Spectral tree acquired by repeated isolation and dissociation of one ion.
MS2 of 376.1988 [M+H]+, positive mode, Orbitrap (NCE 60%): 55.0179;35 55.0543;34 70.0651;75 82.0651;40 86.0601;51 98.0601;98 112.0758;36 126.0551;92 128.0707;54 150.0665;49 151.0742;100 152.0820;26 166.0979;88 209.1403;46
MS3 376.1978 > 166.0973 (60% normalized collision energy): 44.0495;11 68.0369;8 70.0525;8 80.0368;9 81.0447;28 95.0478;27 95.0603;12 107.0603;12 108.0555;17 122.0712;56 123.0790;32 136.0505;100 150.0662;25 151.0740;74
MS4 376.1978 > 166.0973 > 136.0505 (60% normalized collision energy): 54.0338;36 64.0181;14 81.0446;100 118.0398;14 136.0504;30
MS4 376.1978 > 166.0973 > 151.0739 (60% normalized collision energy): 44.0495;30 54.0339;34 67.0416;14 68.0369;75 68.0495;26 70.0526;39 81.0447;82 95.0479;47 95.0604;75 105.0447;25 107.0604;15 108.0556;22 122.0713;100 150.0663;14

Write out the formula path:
C18H26N5O4+ -(C10H14N2O3)-> C8H12N3O+ -(C2H6)-> C6H6N3O+
C18H26N5O4+ -(C10H14N2O3)-> C8H12N3O+ -(CH3)-> C7H9N3O+
FORMULA: C18H25N5O4
SMILES: COc1ccc(NC(=O)C2CCNC(=O)C2)c(N2CCN(C(C)=O)CC2)n1
NAME: N-[2-(4-acetylpiperazin-1-yl)-6-methoxypyridin-3-yl]-2-oxopiperidine-4-carboxamide
